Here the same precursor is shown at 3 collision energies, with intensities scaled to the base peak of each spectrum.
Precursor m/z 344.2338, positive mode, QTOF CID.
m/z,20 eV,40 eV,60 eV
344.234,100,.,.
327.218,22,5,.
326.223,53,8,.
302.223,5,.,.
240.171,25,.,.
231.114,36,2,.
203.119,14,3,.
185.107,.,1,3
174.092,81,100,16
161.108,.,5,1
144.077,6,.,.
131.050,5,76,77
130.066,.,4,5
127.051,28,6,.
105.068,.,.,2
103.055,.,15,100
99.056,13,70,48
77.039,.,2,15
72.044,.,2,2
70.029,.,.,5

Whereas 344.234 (C20H30N3O2+) is the most intense fragment under gentle conditions, 103.055 (C8H7+) prevails under harsh ones.
Question: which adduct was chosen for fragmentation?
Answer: [M+H]+
Question: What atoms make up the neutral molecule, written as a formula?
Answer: C20H29N3O2
Question: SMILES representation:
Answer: O=C1CC(c2ccccc2)N(CC(=O)NC2CCCCCC2)CCN1
